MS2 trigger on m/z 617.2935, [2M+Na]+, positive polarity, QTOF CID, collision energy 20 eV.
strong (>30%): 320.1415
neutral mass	297.1511
formula	C14H23N3O2S
